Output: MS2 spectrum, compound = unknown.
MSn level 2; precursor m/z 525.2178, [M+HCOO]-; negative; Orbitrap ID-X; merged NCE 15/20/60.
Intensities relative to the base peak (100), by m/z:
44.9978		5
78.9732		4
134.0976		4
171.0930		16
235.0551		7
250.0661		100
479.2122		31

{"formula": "C26H32N4O3S", "smiles": "Cc1cc(C)c(NC(=O)C2CCN(S(=O)(=O)c3c(C)nn(-c4ccccc4)c3C)CC2)c(C)c1", "name": "1-[(3,5-DIMETHYL-1-PHENYL-1H-PYRAZOL-4-YL)SULFONYL]-N-(2,4,6-TRIMETHYLPHENYL)PIPERIDINE-4-CARBOXAMIDE"}
